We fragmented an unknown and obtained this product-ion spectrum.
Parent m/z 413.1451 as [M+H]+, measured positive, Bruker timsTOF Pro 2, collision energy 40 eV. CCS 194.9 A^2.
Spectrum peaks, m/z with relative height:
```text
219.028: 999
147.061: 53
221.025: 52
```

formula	C21H21FN4O2S
smiles	COc1ccnc(N2CCN(C(=O)c3cc(C)c(-c4ccc(F)cc4)s3)CC2)n1
